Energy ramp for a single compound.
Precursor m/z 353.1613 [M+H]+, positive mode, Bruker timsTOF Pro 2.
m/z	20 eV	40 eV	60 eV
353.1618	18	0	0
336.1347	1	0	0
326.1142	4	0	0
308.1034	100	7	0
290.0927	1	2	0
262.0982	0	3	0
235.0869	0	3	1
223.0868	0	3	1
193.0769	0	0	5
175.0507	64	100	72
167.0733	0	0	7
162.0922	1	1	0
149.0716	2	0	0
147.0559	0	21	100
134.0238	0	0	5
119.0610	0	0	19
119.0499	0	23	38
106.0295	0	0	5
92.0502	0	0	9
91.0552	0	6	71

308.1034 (C17H14N3O3+) rules the low-energy spectrum, and 147.0559 (C8H7N2O+) rules the high-energy one.
{"fragments": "308.1034 C17H14N3O3+; 175.0507 C9H7N2O2+; 147.0559 C8H7N2O+; 119.0610 C7H7N2+; 119.0499 C8H7O+; 91.0552 C7H7+", "formula": "C19H20N4O3", "smiles": "CCNC(=O)c1cccc(CNC(=O)c2cn(C)nc2-c2ccoc2)c1"}
